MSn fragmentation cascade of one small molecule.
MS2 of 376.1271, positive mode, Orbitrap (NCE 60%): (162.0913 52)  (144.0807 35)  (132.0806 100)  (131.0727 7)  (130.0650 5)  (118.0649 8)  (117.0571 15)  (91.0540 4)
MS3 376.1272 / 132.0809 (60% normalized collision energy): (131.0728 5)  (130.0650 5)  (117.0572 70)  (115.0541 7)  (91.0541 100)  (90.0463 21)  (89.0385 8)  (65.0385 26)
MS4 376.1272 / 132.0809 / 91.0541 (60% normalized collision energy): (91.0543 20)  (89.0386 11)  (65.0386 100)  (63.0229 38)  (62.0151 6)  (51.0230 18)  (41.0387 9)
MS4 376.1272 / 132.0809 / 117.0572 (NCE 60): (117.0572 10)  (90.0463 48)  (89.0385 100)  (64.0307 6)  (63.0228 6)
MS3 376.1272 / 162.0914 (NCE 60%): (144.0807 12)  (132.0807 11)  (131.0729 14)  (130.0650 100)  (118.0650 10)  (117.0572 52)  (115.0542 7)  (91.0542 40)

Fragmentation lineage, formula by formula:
C19H17F3N3O2+, minus C10H7F3N2O2 gives C9H10N+, minus C2H3N gives C7H7+
C19H17F3N3O2+, minus C10H7F3N2O2 gives C9H10N+, minus CH3 gives C8H7N+
C19H17F3N3O2+, minus C9H5F3N2O gives C10H12NO+
Which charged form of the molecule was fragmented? [M+H]+
Molecular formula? C19H16F3N3O2
Annotation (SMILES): o1nc(-c2cccc(C(F)(F)F)c2)nc1CN1CC(CO)c2ccccc21
